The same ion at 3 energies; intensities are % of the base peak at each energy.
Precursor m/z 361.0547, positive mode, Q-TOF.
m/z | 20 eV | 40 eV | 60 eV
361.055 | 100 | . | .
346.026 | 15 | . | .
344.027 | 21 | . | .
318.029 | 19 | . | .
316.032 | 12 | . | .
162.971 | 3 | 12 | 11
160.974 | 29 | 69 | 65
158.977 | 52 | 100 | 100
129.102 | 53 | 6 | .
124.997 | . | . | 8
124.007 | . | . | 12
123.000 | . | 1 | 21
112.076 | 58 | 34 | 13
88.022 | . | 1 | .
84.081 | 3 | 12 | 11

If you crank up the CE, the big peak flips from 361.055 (C15H19Cl2N2O2S+) to 158.977 (C7H5Cl2+).
1. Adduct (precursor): [M+H]+
2. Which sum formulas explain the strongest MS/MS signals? 344.027 C15H16Cl2NO2S+, 316.032 C14H16Cl2NOS+, 158.977 C7H5Cl2+, 129.102 C6H13N2O+, 124.007 C7H5Cl+, 123.000 C7H4Cl+, 112.076 C6H10NO+, 84.081 C5H10N+
3. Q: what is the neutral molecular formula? C15H18Cl2N2O2S
4. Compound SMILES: S(CC(=O)N1CCC(C(N)=O)CC1)Cc1ccc(Cl)c(Cl)c1
5. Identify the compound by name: 1-(2-{[(3,4-dichlorophenyl)methyl]sulfanyl}acetyl)piperidine-4-carboxamide
